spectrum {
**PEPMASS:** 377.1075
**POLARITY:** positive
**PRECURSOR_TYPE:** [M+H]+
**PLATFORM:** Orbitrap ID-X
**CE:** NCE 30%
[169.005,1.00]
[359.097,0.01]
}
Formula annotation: C19H18ClFN2O3
Can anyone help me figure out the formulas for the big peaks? 169.005 C8H6ClO2+
Which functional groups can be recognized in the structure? amide; lactam; methoxy; benzene ring; aryl fluoride; aryl chloride
Please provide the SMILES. COc1ccc(Cl)cc1C(=O)NCC1CC(=O)N(c2ccc(F)cc2)C1
